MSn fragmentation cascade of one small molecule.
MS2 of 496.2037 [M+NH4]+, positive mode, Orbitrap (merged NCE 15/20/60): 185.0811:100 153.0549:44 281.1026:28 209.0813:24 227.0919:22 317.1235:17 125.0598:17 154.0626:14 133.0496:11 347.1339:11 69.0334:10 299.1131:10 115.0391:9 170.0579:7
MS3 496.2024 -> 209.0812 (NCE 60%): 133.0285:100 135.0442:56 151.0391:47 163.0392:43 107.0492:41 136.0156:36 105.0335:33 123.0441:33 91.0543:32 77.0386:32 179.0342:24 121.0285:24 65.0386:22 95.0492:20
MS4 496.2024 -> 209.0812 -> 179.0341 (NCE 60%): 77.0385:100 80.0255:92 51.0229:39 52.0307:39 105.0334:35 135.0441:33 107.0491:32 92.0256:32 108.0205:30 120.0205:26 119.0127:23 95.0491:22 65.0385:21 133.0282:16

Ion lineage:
C20H34NO13+ -(C9H21NO9)-> C11H13O4+ -(C2H6)-> C9H7O4+
Question: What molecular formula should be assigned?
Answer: C20H30O13
Question: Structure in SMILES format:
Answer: COc1c(OC)cc(OC2OC(COC3OCC(O)(CO)C3O)C(O)C(O)C2O)cc1OC
Question: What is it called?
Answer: Kelampayoside A
Question: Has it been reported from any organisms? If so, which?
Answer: Nauclea orientalis, Betula maximowicziana, Betula ermanii, Acer saccharum and 1 more
